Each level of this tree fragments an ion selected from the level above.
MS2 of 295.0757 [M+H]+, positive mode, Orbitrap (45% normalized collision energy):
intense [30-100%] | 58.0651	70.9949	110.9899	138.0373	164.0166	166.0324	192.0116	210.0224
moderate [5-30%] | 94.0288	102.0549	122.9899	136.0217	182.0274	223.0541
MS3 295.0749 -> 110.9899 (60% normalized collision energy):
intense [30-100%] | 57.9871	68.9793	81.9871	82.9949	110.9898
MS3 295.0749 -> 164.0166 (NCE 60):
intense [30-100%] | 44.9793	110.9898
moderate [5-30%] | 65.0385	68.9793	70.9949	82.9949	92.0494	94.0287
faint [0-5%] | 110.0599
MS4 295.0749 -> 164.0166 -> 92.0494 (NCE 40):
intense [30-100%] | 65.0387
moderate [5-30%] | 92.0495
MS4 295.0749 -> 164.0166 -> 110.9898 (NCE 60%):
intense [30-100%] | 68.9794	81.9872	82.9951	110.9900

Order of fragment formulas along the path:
C13H15N2O4S+ -(C8H12N2O3)-> C5H3OS+
C13H15N2O4S+ -(C5H9NO3)-> C8H6NOS+ -(C3H3N)-> C5H3OS+
Question: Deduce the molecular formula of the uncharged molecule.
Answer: C13H14N2O4S
Question: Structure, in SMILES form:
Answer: Cc1sc(-c2ccco2)nc1C(=O)N(C)C(C)C(=O)O
